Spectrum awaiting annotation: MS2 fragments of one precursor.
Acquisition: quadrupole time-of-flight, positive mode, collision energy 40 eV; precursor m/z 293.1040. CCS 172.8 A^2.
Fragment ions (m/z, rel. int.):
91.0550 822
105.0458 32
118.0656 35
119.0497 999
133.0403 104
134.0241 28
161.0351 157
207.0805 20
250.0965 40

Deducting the [M+H]+ adduct from the precursor gives 293.1040 - 1.0073 = 292.0967 Da.
Formula: C16H12N4O2, +2.4 ppm, RDBE 13 (one of 41 candidates at 10 ppm).
How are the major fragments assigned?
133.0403 C7H5N2O+, loss of C9H8N2O
105.0458 C6H5N2+, loss of C10H8N2O2
91.0550 C7H7+, loss of C9H6N4O2
Each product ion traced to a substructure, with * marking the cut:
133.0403 *c1cnc2onc(C)c2c1
91.0550 *c1cccc(C)c1
Structure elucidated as Cc1cccc(-c2nnc(-c3cnc4onc(C)c4c3)o2)c1; its formula is C16H12N4O2.
